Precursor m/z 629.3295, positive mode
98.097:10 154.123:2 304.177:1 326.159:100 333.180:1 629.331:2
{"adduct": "[2M+Na]+", "formula": "C15H21N5O2", "fragments": "326.159 C15H21N5NaO2+; 98.097 C6H12N+", "smiles": "CCC(=O)N1CCCCCC1c1noc(-c2cnn(C)c2)n1", "instrument": "Bruker timsTOF Pro 2", "collision_energy": "20/40/60 eV combined", "ccs": "249.2"}
